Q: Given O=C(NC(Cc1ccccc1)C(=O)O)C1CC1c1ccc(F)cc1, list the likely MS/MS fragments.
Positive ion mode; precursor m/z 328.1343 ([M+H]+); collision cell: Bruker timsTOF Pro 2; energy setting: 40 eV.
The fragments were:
	103.0551; 3
	109.0446; 3 "C7H6F+"
	115.0540; 19 "C9H7+"
	120.0809; 32 "C8H10N+"
	125.0386; 3 "C10H5+"
	133.0440; 4 "C9H6F+"
	135.0612; 86 "C9H8F+"
	143.0492; 4 "C10H7O+"
	145.0447; 100 "C10H6F+"
	163.0556; 45 "C10H8FO+"
	173.0511; 15
CCS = 257.6
